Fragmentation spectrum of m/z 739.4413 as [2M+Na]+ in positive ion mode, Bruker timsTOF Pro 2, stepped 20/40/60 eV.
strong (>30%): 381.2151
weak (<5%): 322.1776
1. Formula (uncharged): C21H30N2O3
2. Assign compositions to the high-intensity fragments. 381.2151 C21H30N2NaO3+
3. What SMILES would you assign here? Cc1ccccc1C1(C(=O)N2CCCC(O)(CC(N)=O)C2)CCCCC1
